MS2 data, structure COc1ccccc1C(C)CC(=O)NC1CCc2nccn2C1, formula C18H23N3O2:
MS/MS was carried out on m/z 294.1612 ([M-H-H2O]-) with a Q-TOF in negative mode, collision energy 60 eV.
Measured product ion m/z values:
# Weak (0-5%)
65.016 [C3HN2-],77.042 [C6H5-],92.052 [C6H6N-],106.065 [C7H8N-],121.062,134.072 [C7H8N3-],135.044 [C6H5N3O-],145.065 [C10H9O-],146.036,148.090 [C8H10N3-]
# Medium (5-30%)
121.065 [C8H9O-],134.076,147.044 [C7H5N3O-]
# Strong (30-100%)
136.088 [C7H10N3-],162.068 [C8H8N3O-]
Collision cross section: 178.5
